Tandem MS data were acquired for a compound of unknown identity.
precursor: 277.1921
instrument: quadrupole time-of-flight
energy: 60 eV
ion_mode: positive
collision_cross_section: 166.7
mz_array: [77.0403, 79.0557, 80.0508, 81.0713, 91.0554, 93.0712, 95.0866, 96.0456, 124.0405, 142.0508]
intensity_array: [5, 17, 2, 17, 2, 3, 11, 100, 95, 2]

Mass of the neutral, [M+H]+ basis: 277.1921 - 1.0073 = 276.1848 Da
Formula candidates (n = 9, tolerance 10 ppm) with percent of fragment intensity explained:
C13H25FN2O3 -0.4 ppm, 99%
C9H24N8S +1.3 ppm, 61%
C16H24N2O2 +3.8 ppm, 99%
C9H21FN8O +9.4 ppm, 62%
Candidate C16H24N2O2 preferred (+3.8 ppm, RDBE 6); candidates such as C13H25FN2O3 achieve the same coverage only with more heteroatom kinds.
Fragment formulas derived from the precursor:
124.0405 C6H6NO2+, loss of C10H19N
96.0456 C5H6NO+, loss of C11H19NO
95.0866 C7H11+, loss of C9H14N2O2
81.0713 C6H9+, loss of C10H16N2O2
79.0557 C6H7+, loss of C10H18N2O2
77.0403 C6H5+, loss of C10H20N2O2
Fragments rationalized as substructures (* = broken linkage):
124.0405 *C(=O)c1coc(CC)n1
96.0456 *c1coc(CC)n1
81.0713 *CC1(*)CCCC1
79.0557 *CC1(*)CCCC1
Formula C16H24N2O2 - structure CCc1nc(C(=O)N2CC3(CCCC3)C2C(C)C)co1.
